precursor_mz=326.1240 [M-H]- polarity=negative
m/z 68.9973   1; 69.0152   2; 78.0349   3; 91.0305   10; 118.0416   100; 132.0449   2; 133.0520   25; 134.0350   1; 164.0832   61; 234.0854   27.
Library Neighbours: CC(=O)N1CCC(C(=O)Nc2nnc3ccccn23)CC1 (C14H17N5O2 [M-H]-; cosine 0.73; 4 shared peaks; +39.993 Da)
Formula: C14H16F3N5O
Fragments: 133.0520 C6H5N4-; 118.0416 C6H4N3-
Smiles: O=C(Nc1nnc2ccccn12)C1CCN(CC(F)(F)F)CC1
Instrument: Bruker timsTOF Pro 2
Collision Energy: 60 eV
Ccs: 175.4
